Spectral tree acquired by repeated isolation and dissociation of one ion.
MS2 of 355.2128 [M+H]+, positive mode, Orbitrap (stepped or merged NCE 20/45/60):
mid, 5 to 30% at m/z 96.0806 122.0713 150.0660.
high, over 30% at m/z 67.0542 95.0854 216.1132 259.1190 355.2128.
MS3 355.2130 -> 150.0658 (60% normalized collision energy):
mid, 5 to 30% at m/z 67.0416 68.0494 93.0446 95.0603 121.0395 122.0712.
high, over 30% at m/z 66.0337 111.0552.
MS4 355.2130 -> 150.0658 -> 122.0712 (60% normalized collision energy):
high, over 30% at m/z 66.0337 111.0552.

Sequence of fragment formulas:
C20H27N4O2+ -(C13H19NO)-> C7H8N3O+ -(CO)-> C6H8N3+
FORMULA	C20H26N4O2
SMILES	O=C(C1CCCC2CC21)N1CCC2(C1)CN(c1ncc3c(n1)COC3)C2
